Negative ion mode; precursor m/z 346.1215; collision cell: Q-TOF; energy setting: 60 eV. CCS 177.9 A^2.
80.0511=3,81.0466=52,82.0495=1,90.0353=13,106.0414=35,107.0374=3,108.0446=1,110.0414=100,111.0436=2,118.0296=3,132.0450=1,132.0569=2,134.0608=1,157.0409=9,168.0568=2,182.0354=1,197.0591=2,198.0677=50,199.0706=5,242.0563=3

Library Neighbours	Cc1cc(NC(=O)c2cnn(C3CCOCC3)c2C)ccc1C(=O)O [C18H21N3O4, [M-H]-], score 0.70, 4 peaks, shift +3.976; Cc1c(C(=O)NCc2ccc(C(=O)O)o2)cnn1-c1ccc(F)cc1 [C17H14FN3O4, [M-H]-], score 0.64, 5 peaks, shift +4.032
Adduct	[M-H]-
Formula	C17H18FN3O4
Precursor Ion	C17H17FN3O4-
Fragments	242.0563 C12H8N3O3-, 198.0677 C11H8N3O-, 157.0409 C9H5N2O-, 110.0414 C6H5FN-, 107.0374 C6H5NO-, 106.0414 C5H4N3-, 90.0353 C6H4N-
Smiles	Cc1c(C(=O)Nc2cc(C(=O)O)ccc2F)cnn1C1CCOCC1
